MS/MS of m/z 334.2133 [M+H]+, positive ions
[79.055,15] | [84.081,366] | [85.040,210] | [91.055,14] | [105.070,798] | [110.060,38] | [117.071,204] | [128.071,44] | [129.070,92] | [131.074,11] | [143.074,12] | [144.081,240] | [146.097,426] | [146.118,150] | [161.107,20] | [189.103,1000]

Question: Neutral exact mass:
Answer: 333.2052
Question: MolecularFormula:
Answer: C18H27N3O3
Question: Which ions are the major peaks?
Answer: 189.103 C11H13N2O+; 146.097 C10H12N+; 105.070 C8H9+
Question: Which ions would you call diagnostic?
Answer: 84.081 = tetrahydropyridinium (piperidine type)
Question: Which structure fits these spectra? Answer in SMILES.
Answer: O=C(NCC1Cc2ccccc2CN1)N1CCC(OCCO)CC1
Question: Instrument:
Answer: Bruker timsTOF Pro 2
Question: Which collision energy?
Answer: 40 eV
Question: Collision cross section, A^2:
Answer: 176.2
